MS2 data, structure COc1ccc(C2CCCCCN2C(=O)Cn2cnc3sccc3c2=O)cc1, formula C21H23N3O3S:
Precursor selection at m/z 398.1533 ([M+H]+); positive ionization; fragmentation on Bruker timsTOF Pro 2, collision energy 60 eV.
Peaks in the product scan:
Large: 135.0016 / 165.0124
Medium: 136.9973
Small: 110.0059 / 121.0649 / 135.9853 / 138.0012 / 167.0084 / 193.0067
